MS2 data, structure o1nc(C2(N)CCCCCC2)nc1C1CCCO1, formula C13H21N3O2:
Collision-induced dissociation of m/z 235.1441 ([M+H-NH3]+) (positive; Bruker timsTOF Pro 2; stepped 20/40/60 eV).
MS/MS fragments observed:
71.050|14 [C4H7O+] 77.040|3 93.070|4 [C7H9+] 95.061|3 [C5H7N2+] 95.087|20 [C7H11+] 120.081|5 137.108|79 [C8H13N2+] 165.103|2 [C9H13N2O+] 235.145|100 [C13H19N2O2+]
CCS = 155.1
